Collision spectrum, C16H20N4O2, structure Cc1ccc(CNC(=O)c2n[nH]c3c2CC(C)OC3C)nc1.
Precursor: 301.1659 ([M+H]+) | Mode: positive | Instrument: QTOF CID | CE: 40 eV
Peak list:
mass/charge: 77.0392, 79.0547, 106.0656, 123.0925, 135.0561, 179.0822, 239.1303, 240.1157, 283.1559
Relative intensity: 92, 92, 995, 163, 999, 950, 26, 101, 42
ion: C6H5+, -, C7H8N+, C7H11N2+, C7H7N2O+, C9H11N2O2+, C14H15N4+, C14H14N3O+, C16H19N4O+
